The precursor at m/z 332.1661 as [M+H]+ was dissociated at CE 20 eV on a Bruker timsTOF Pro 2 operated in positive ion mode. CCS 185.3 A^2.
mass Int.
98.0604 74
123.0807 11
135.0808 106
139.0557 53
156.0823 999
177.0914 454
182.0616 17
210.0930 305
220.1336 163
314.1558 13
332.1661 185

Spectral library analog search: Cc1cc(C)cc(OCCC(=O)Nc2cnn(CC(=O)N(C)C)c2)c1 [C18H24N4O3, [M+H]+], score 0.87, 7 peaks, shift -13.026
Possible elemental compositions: C19H22FNO3 (+1.4 ppm), C14H26ClN5S (-2.8 ppm), C12H19F2N7O2 (+6.0 ppm); 40 CHNOPSFCl formulas within 10 ppm
Give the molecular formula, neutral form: C19H22FNO3
functional_groups: amide; benzene ring; aryl fluoride
Structure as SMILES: Cc1ccc(C)c(OCCC(=O)NCCOc2ccccc2F)c1
